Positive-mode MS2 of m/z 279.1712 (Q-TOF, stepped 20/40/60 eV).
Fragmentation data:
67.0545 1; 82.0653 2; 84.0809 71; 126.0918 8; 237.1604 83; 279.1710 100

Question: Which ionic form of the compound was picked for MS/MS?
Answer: [M+H]+
Question: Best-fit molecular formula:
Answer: C15H22N2O3
Question: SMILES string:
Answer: CC(=O)N1CCCC(N2C(=O)CC3(CCCC3)C2=O)C1
